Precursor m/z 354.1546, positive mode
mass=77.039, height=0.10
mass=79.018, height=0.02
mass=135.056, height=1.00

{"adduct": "[M+H]+", "formula": "C16H18F3N5O", "fragments": "135.056 C7H7N2O+", "smiles": "O=C(c1cc2n(n1)CCC2)N1CCCC(c2ncc(C(F)(F)F)[nH]2)C1", "instrument": "Bruker timsTOF Pro 2", "collision_energy": "60 eV", "ccs": "178.7"}
